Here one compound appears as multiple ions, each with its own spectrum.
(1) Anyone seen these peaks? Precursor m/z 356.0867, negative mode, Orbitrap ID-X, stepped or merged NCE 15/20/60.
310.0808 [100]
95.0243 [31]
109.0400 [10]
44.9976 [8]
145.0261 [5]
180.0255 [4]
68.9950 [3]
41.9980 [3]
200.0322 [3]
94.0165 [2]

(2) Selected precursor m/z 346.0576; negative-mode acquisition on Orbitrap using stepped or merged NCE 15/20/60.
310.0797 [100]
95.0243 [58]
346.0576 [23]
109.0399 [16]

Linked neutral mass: 311.0885 from 356.0867 as [M+HCOO]-, 311.0882 from 346.0576 as [M+Cl]-
1. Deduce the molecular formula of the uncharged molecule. C14H12F3N3O2
2. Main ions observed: from the [M+Cl]- precursor, 310.0797 C14H11F3N3O2-
3. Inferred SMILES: COc1ncc(C(=O)NCc2ccccc2C(F)(F)F)cn1
4. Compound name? 2-METHOXY-N-{[2-(TRIFLUOROMETHYL)PHENYL]METHYL}PYRIMIDINE-5-CARBOXAMIDE
